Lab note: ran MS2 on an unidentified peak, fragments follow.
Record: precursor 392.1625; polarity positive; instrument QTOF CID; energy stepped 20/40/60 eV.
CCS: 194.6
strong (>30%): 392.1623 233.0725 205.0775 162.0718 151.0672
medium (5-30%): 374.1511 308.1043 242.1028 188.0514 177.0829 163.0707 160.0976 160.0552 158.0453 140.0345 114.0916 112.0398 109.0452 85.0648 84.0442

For [M+H]+ the neutral molecule weighs 392.1625 - 1.0073 = 391.1552.
The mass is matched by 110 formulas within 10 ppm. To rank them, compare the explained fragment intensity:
C19H22FN3O5 +2.2 ppm, 100%
C18H28F2NO2PS +1.5 ppm, 95%
C13H26N7O3PS -0.8 ppm, 93%
m/z 160.0976 fits C7H14NO3+ from C19H22FN3O5 but has no sub-formula in C18H28F2NO2PS.
Of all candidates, C19H22FN3O5 explains the product ions best (+2.2 ppm, RDBE 10).
The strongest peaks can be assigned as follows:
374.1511 C19H21FN3O4+, loss of water (H2O)
233.0725 C12H10FN2O2+, loss of C7H13NO3
205.0775 C11H10FN2O+, loss of C8H13NO4
151.0672 C8H8FN2+, loss of C11H15NO5
112.0398 C5H6NO2+, loss of C14H17FN2O3
The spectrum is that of 2-{3-[3-(3-fluoro-4-methylphenyl)-1,2,4-oxadiazol-5-yl]-N-(oxan-4-yl)propanamido}acetic acid, C19H22FN3O5, SMILES Cc1ccc(-c2noc(CCC(=O)N(CC(=O)O)C3CCOCC3)n2)cc1F.
